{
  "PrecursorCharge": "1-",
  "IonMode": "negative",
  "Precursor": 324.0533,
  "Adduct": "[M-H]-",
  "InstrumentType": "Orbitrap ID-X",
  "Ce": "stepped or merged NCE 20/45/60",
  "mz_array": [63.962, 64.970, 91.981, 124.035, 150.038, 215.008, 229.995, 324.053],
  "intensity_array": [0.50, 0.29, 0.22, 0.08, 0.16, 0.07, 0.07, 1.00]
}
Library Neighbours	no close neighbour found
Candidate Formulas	C15H16FNO2S2 (-0.2 ppm), C8H18Cl2FN3O5 (-0.5 ppm), C9H13ClF5N3O2 (-3.3 ppm); 41 CHNOPSFCl formulas within 5 ppm
Formula	C15H16FNO2S2
Smiles	O=S(=O)(Cc1ccc(F)cc1)NCC1(c2cccs2)CC1
